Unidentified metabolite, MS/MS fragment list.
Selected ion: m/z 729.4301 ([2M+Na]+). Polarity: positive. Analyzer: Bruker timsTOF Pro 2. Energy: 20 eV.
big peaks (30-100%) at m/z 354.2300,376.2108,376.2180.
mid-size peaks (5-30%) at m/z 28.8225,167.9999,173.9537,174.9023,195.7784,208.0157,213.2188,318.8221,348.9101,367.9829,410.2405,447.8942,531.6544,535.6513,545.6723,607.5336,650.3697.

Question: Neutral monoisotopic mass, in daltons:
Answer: 353.2216
Question: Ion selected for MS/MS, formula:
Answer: C40H54N10NaO2+
Question: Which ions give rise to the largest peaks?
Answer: 376.2108 C20H27N5NaO+
Question: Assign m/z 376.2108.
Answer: C20H27N5NaO+
Question: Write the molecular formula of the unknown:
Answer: C20H27N5O
Question: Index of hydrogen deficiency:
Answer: 10
Question: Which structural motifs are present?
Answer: amide; pyrrolidine
Question: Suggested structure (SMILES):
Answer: C1(C2CC2)CN(C(=O)c2[nH]ccc2C2CC2)CC1c1nc(C(C)C)n[nH]1
